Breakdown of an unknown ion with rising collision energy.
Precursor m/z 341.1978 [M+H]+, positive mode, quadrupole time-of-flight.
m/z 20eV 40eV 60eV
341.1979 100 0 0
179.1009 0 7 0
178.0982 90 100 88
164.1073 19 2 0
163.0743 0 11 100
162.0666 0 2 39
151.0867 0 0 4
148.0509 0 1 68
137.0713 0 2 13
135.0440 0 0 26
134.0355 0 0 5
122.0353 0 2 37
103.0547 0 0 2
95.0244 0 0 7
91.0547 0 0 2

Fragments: 178.0982 C9H12N3O+, 164.1073 C10H14NO+, 162.0666 C8H8N3O+, 148.0509 C7H6N3O+, 122.0353 C5H4N3O+
Formula: C19H24N4O2
Smiles: CC(C)(C)c1ncc(NC(=O)N2CCOC(c3ccccc3)C2)cn1
Name: N-(2-tert-butylpyrimidin-5-yl)-2-phenylmorpholine-4-carboxamide
